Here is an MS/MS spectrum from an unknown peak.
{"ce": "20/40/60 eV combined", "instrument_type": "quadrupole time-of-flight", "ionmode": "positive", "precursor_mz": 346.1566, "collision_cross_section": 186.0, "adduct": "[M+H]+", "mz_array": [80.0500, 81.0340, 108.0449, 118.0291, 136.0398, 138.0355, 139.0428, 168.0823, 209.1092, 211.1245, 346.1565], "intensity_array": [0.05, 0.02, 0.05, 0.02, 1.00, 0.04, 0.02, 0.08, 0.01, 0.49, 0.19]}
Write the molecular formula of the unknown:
C18H20FN3O3
Structure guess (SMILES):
Cc1cc(=O)[nH]cc1C(=O)N1CCN(c2ccc(F)cc2OC)CC1
